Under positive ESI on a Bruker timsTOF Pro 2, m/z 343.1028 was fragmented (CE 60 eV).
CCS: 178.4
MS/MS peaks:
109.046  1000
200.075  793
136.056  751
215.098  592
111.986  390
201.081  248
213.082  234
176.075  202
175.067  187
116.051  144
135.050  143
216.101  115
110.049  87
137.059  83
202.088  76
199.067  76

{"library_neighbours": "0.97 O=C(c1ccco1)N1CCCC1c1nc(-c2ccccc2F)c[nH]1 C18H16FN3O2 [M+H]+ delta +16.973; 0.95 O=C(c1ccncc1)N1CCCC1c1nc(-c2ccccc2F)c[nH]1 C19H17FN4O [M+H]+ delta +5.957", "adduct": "[M+H]+", "candidate_formulas": "C17H15FN4OS (+1.4 ppm), C8H15F5N4O5 (-2.2 ppm), C11H19F5O4S (+9.1 ppm); 90 CHNOPSFCl formulas within 10 ppm", "formula": "C17H15FN4OS", "fragments": "215.098 C13H12FN2+; 213.082 C13H10FN2+; 200.075 C12H9FN2+; 111.986 C4H2NOS+; 109.046 C7H6F+", "smiles": "O=C(c1cscn1)N1CCCC1c1nc(-c2ccccc2F)c[nH]1"}
